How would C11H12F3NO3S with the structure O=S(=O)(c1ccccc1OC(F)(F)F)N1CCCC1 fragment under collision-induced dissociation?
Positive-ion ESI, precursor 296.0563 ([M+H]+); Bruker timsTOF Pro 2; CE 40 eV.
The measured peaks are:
mz;rel. int.;label
70.066;55;C4H8N+
71.074;2;C4H9N+
74.016;6;
75.024;11;
77.039;6;C6H5+
83.030;7;
92.026;8;C6H4O+
95.030;100;
111.025;26;
115.001;3;
120.063;41;
123.036;10;C3H9NO2S+
158.018;20;
158.992;8;
170.042;3;
224.983;9;C7H4F3O3S+
